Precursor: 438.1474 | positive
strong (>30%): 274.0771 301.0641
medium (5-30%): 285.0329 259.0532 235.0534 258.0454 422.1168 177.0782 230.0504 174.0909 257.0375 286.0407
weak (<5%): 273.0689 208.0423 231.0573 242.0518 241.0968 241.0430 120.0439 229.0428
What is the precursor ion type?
[M+H]+
Determine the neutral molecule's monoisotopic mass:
437.1409
Molecular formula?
C23H23N3O4S
Fragment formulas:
422.1168 C22H20N3O4S+, 301.0641 C15H13N2O3S+, 285.0329 C14H9N2O3S+, 274.0771 C14H14N2O2S+, 259.0532 C13H11N2O2S+, 258.0454 C13H10N2O2S+, 230.0504 C12H10N2OS+, 177.0782 C10H11NO2+
Substance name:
2-[6-(3,4-DIMETHOXYPHENYL)IMIDAZO[2,1-B][1,3]THIAZOL-3-YL]-N-(2-ETHOXYPHENYL)ACETAMIDE
Structure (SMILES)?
CCOc1ccccc1NC(=O)Cc1csc2nc(-c3ccc(OC)c(OC)c3)cn12
Instrument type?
Orbitrap ID-X
Energy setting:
NCE 60
